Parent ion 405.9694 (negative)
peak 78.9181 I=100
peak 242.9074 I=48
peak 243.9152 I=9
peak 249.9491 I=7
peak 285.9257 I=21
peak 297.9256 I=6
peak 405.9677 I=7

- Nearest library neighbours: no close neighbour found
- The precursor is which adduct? [M-H]-
- Monoisotopic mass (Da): 406.9771
- What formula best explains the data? C14H15BrClNO6
- Name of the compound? X-Gal
- Deduced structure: OCC1OC(Oc2c[nH]c3ccc(Br)c(Cl)c23)C(O)C(O)C1O
- Which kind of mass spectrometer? Orbitrap ID-X
- Collision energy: merged NCE 20/30/60
